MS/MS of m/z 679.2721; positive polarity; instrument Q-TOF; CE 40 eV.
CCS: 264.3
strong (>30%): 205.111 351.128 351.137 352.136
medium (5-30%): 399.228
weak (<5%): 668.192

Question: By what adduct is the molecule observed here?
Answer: [2M+Na]+
Question: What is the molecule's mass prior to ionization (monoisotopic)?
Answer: 328.1423
Question: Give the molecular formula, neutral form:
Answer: C18H20N2O4
Question: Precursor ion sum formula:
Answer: C36H40N4NaO8+
